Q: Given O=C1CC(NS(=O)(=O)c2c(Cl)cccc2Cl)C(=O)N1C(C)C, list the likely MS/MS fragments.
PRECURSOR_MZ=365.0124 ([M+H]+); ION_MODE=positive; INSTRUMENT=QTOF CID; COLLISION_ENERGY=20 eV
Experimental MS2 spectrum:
**weak, <5%** 144.9609 [C6H3Cl2+]; 174.9647; 251.9630; 261.9475
**medium, 5-30%** 70.0656 [C4H8N+]; 98.0234 [C4H4NO2+]; 98.0258; 140.0712 [C7H10NO2+]; 160.9556; 365.0141 [C13H15Cl2N2O4S+]
**strong, >30%** 176.9974; 192.9285 [C6H3Cl2OS+]; 208.9229 [C6H3Cl2O2S+]; 219.0440 [C7H11N2O4S+]
CCS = 173.0
